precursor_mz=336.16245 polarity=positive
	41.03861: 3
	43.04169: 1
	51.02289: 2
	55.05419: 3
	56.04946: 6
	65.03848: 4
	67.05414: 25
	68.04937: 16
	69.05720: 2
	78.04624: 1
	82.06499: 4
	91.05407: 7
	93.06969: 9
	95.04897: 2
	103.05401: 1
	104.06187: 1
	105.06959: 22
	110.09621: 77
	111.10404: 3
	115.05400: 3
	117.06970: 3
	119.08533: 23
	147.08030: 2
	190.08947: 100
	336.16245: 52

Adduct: [M+H]+
Formula: C18H25NO3S
Groups: amide; sulfone; benzene ring; piperidine; pyrrolidine
Smiles: C1C2CCC(CC1S(C)(=O)=O)N2C(=O)CCc1ccccc1C
Instrument: Orbitrap ID-X, MSn scans merged into one pseudo-MS2
Collision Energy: NCE 20/30/40/60 merged
